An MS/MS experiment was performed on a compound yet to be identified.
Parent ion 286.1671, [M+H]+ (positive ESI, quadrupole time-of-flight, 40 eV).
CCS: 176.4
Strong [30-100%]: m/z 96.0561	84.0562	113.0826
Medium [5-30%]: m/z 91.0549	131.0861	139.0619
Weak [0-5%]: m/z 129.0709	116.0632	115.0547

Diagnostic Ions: 91.0549 = benzyl/tropylium
Formula: C15H19N5O
Rdbe: 9
Smiles: Cn1ncnc1CNC(=O)NC1CC(c2ccccc2)C1
